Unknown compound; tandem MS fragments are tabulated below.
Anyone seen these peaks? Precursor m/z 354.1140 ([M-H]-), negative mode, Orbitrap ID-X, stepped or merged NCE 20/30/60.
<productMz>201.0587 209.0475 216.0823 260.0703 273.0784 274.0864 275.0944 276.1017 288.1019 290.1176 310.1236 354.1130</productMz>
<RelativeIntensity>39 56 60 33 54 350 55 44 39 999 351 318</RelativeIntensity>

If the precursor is [M-H]-, then M = 354.1140 + 1.0073 = 355.1213 Da.
My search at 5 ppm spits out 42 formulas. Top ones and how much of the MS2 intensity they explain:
C12H22FN3O6S -0.2 ppm, 100%
C14H19FN5O3P +0.9 ppm, 100%
C20H18FNO4 -2.0 ppm, 100%
Result: C20H18FNO4 (-2.0 ppm, RDBE 12). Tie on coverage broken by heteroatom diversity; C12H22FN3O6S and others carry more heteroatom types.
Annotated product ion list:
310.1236 C19H17FNO2-, loss of carbon dioxide (CO2)
290.1176 C19H16NO2-, loss of CHFO2
275.0944 C18H13NO2-, loss of C2H4FO2
274.0864 C18H12NO2-, loss of C2H5FO2
209.0475 C13H7NO2-, loss of C7H10FO2
Structural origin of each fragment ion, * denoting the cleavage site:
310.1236 *C1=C(C(=O)Nc2ccc(-c3cccc(OC)c3)cc2F)CCC1
290.1176 *C1=C(C(=O)Nc2ccc(-c3cccc(OC)c3)cc2*)CCC1
What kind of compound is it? Benzene and substituted derivatives / Biphenyls and derivatives
Structure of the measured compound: Vidofludimus, C20H18FNO4, N(C(=O)C1=C(C(=O)O)CCC1)c1ccc(-c2cccc(OC)c2)cc1F.
